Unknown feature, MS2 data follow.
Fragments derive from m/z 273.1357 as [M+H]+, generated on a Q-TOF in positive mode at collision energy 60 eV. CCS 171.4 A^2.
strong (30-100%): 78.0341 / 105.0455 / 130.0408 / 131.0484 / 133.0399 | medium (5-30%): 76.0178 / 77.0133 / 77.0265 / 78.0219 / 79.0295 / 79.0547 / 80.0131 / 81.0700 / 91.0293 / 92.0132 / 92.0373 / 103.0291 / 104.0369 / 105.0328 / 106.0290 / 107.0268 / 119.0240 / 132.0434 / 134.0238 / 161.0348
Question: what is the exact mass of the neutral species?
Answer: 272.1273
Question: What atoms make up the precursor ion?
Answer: C14H17N4O2+
Question: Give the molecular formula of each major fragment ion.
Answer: 133.0399 C7H5N2O+, 106.0290 C6H4NO+, 105.0455 C6H5N2+, 104.0369 C6H4N2+, 78.0219 C4H2N2+
Question: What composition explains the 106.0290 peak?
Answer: C6H4NO+
Question: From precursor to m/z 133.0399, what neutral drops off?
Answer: C7H12N2O
Question: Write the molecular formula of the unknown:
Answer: C14H16N4O2
Question: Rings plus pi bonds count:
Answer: 9
Question: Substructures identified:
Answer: pyridine
Question: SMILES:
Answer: Cc1noc2ncc(-c3nnc(CCC(C)C)o3)cc12
